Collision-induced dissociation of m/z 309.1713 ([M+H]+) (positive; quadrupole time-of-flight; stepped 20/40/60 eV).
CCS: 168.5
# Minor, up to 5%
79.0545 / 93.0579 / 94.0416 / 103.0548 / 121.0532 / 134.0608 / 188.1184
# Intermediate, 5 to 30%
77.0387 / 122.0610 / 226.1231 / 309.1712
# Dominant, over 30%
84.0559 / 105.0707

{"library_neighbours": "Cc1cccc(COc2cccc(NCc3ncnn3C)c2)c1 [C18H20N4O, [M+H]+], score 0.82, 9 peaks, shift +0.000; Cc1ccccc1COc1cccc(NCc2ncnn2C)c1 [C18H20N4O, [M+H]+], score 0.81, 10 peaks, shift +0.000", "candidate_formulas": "C18H20N4O (+1.0 ppm), C10H24N6O3S (+3.1 ppm), C17H24O5 (+5.4 ppm); 24 CHNOPSFCl formulas within 10 ppm", "formula": "C18H20N4O", "precursor_ion": "C18H21N4O+", "fragments": "226.1231 C15H16NO+, 122.0610 C7H8NO+, 105.0707 C8H9+, 103.0548 C8H7+, 93.0579 C6H7N+, 84.0559 C3H6N3+, 79.0545 C6H7+, 77.0387 C6H5+", "smiles": "Cc1ccccc1COc1cccc(NCc2nncn2C)c1"}
